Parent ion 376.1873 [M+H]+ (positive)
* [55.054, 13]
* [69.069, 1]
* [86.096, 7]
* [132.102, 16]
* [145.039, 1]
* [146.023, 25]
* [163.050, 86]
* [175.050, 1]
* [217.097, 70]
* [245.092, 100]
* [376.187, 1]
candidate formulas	C20H29N3S2 (-0.7 ppm), C11H27ClFN7O4 (+0.8 ppm), C12H22F5N7O (-1.5 ppm), C19H25N3O5 (+1.6 ppm); 33 CHNOPSFCl formulas within 5 ppm
formula	C19H25N3O5
fragments	245.092 C13H13N2O3+; 217.097 C12H13N2O2+; 163.050 C8H7N2O2+; 146.023 C8H4NO2+; 132.102 C6H14NO2+; 86.096 C5H12N+; 55.054 C4H7+
diagnostic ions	86.096 = leucine/isoleucine immonium
smiles	C(C)(C)C(C(=O)NC(C(=O)O)C(C)CC)n1c(=O)[nH]c2ccccc2c1=O
name	EiM07-17671
instrument	Orbitrap ID-X
collision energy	stepped or merged NCE 15/20/60
